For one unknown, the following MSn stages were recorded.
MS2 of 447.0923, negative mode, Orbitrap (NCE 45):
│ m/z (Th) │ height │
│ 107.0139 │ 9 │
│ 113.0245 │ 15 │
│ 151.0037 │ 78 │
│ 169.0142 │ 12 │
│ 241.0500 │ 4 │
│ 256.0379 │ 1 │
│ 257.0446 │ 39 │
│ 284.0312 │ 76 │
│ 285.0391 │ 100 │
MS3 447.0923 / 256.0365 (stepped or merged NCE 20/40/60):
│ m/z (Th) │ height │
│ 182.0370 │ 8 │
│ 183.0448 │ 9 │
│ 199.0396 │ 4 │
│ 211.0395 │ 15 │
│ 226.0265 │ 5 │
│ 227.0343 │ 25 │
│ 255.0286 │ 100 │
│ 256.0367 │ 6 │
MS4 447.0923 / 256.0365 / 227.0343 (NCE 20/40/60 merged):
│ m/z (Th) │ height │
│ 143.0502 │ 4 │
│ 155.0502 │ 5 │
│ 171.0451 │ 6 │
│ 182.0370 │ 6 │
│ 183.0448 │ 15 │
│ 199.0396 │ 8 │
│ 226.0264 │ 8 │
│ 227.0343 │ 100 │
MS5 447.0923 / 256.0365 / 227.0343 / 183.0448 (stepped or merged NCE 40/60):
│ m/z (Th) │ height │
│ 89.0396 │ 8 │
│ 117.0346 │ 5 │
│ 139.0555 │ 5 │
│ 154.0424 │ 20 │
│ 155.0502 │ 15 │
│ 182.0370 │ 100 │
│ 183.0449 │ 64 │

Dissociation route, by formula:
C21H19O11-, minus C7H11O6 gives C14H8O5-, minus CHO gives C13H7O4-, minus CO2 gives C12H7O2-
1. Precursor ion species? [M-H]-
2. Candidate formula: C21H20O11
3. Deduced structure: O=c1c(OC2OC(CO)C(O)C(O)C2O)c(-c2ccc(O)cc2)oc2cc(O)cc(O)c12
